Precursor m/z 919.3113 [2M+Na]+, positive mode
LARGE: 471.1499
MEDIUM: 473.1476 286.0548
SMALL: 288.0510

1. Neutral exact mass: 448.1603
2. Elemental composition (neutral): C21H28N4O3S2
3. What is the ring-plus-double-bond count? 10
4. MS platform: Bruker timsTOF Pro 2
5. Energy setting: 60 eV
6. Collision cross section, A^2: 286.9
